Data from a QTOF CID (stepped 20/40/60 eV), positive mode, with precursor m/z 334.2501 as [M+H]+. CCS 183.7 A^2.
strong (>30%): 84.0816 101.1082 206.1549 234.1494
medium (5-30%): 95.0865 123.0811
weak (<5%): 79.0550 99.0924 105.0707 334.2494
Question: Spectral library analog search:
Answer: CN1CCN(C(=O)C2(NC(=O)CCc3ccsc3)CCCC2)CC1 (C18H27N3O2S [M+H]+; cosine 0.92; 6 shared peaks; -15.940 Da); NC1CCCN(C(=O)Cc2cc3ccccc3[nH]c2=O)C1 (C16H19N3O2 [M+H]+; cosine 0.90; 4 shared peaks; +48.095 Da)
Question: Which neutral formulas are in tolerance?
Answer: C18H36ClNO2 (-1.9 ppm), C19H31N3O2 (+3.6 ppm), C16H35N3O2S (-6.5 ppm), C24H31N (-8.5 ppm); 10 CHNOPSFCl formulas within 10 ppm
Question: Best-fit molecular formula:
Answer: C19H31N3O2
Question: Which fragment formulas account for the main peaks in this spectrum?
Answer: 234.1494 C14H20NO2+, 206.1549 C13H20NO+, 123.0811 C8H11O+, 101.1082 C5H13N2+, 95.0865 C7H11+, 84.0816 C5H10N+, 79.0550 C6H7+
Question: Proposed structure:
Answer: CN1CCN(C(=O)C2(NC(=O)C3CC3C3CCC3)CCCC2)CC1
